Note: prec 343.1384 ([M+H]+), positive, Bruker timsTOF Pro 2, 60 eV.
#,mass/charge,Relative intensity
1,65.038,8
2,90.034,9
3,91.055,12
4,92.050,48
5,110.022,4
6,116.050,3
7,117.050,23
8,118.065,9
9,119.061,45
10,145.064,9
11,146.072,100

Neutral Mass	342.1304
Precursor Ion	C15H18F3N4O2+
Formula	C15H17F3N4O2
Rdbe	8
Groups	amide, pyridine, pyrazole, trifluoromethyl
Smiles	Cc1cnc2c(cnn2CC(=O)N(CC(F)(F)F)C2CCOC2)c1
